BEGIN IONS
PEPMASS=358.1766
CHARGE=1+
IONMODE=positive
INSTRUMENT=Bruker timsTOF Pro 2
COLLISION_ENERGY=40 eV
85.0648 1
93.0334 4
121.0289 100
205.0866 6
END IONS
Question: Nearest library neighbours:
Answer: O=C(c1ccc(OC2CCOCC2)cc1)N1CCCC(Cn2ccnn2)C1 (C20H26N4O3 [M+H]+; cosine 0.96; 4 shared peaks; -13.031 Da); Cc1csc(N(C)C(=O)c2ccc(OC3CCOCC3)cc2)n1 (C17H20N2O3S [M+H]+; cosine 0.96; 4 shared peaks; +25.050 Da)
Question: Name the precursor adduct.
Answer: [M+H]+
Question: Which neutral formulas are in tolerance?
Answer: C19H23N3O4 (+1.3 ppm), C14H32ClN3OS2 (+5.0 ppm), C13H32N3O2PS2 (+5.5 ppm), C24H23NO2 (-10.0 ppm); 55 CHNOPSFCl formulas within 10 ppm
Question: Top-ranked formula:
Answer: C19H23N3O4
Question: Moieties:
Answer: amide; alcohol; benzene ring; pyrazole
Question: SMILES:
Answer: O=C(NC1CC(O)C1n1cccn1)c1ccc(OC2CCOCC2)cc1
